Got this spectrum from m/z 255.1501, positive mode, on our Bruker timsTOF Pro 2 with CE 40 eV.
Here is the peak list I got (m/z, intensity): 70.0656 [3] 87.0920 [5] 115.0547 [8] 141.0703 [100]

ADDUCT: [M+H]+
FORMULA: C16H18N2O
GROUPS: amide, secondary amine, benzene ring, pyrrolidine
SMILES: O=C(Cc1cccc2ccccc12)NC1CCNC1
